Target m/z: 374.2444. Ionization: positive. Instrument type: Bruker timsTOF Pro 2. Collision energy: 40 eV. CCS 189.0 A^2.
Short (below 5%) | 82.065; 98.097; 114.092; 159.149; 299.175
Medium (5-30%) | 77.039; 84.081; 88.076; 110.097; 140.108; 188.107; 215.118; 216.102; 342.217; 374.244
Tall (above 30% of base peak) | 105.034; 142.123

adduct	[M+H]+
neutral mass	373.2365
formula	C21H31N3O3
rdbe	8
smiles	COCCN1CCC(NC(=O)C2CCCN(C(=O)c3ccccc3)C2)CC1
name	1-benzoyl-N-[1-(2-methoxyethyl)piperidin-4-yl]piperidine-3-carboxamide
